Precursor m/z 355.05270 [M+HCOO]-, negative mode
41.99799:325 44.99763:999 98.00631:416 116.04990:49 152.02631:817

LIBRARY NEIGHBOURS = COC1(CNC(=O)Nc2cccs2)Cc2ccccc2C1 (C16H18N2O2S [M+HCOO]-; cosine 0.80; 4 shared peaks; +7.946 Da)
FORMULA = C14H15ClN2O2S
FRAGMENTS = 116.04990 C8H6N-; 98.00631 C4H4NS-; 41.99799 CNO-
DIAGNOSTIC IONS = 41.99799 = cyanate
SMILES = COC(CNC(=O)Nc1cccs1)c1ccccc1Cl
INSTRUMENT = Orbitrap ID-X
COLLISION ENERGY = 60% (normalized)
